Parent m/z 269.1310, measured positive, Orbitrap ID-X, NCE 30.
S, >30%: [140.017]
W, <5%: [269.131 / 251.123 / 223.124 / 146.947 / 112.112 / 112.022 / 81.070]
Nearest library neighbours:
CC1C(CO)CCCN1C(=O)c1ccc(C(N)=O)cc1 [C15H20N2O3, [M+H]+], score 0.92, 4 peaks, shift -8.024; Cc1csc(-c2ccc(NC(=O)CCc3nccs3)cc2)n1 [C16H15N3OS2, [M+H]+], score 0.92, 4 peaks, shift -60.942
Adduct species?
[M+H]+
Which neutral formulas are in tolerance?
C13H20N2O2S (-3.1 ppm), C14H21O3P (+3.3 ppm), C13H17F5 (-4.9 ppm); 9 CHNOPSFCl formulas within 5 ppm
Determine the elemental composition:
C13H20N2O2S
Fragment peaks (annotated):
251.123 C13H19N2OS+, 140.017 C6H6NOS+, 112.022 C5H6NS+
Tentative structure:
CN(CC1(O)CCCC1)C(=O)CCc1cscn1
